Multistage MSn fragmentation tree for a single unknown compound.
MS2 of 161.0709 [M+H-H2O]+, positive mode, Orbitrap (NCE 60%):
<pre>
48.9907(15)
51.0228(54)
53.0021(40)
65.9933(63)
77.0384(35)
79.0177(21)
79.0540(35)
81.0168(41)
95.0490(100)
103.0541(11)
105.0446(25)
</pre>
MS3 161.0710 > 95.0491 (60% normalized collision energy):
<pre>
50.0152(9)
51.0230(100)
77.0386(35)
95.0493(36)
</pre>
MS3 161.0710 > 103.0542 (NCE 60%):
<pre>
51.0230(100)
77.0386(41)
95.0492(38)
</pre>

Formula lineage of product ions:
C9H9N2O+ -(CH2N2O)-> C8H7+
Identify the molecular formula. C9H10N2O2. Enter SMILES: OC(=O)c1cc2n(n1)CC1(CC1)C2.
